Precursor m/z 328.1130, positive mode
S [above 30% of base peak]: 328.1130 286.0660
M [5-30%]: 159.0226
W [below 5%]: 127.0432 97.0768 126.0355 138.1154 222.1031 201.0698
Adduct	[M+H]+
Formula	C14H18FN3O3S
Fragments	286.0660 C11H13FN3O3S+, 159.0226 C5H7N2O2S+, 97.0768 C5H9N2+
Neutral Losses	C3H6 (propene) to 286.0660
Rdbe	7
Smiles	Cc1nn(C(C)C)c(C)c1S(=O)(=O)Nc1cc(O)ccc1F
Instrument	Bruker timsTOF Pro 2
Collision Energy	20 eV
Ccs	171.2
